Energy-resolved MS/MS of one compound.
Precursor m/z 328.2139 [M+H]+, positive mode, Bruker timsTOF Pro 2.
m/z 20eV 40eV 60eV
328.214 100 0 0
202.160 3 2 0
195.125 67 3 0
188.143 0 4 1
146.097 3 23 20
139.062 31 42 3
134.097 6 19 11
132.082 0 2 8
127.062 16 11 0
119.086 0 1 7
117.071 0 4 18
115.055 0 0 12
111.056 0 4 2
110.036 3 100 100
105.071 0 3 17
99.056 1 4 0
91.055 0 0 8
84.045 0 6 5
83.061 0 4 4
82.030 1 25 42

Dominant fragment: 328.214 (C18H26N5O+) at low energy, 110.036 (C4H4N3O+) at high energy.
1. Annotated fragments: 195.125 C9H15N4O+; 146.097 C10H12N+; 139.062 C5H7N4O+; 134.097 C9H12N+; 127.062 C4H7N4O+; 117.071 C9H9+; 115.055 C9H7+; 110.036 C4H4N3O+
2. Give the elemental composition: C18H25N5O
3. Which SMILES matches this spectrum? CC(C)C(CNC(=O)c1cn(C)nn1)N1CCc2ccccc2C1
